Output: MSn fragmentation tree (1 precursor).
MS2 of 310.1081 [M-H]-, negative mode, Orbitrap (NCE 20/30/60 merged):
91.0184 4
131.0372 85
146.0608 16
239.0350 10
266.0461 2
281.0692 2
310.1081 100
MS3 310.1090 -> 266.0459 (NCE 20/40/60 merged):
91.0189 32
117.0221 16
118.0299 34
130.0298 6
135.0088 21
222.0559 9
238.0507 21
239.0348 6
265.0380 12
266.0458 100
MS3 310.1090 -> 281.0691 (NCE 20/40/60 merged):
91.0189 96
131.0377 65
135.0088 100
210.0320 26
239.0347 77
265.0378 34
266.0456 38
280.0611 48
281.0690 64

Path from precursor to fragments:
C18H16NO4- -(C3H8)-> C15H8NO4-
C18H16NO4- -(C2H5)-> C16H11NO4-
Assigned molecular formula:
C18H17NO4
Class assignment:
Benzenoids / Phenol ethers
Compound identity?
5-ethoxy-2-[4-(4-methoxyphenyl)-1,2-oxazol-5-yl]phenol
Connectivity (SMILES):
CCOc1ccc(-c2oncc2-c2ccc(OC)cc2)c(O)c1
